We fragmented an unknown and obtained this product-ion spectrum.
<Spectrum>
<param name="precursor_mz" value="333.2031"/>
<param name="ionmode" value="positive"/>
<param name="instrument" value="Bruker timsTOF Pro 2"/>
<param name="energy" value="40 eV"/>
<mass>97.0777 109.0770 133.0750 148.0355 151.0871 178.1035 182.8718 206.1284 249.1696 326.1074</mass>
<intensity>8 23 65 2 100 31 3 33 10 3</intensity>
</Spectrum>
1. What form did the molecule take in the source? [M+H]+
2. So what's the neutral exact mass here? 332.1961
3. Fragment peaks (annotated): 249.1696 C13H21N4O+, 206.1284 C11H16N3O+, 151.0871 C8H11N2O+, 133.0750 C8H9N2+, 109.0770 C6H9N2+
4. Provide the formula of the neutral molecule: C16H24N6O2
5. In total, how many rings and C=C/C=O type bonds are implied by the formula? 8
6. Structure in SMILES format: Cc1noc(C2CN(C(=O)c3cn(C)nc3C(C)C)CCN2C)n1
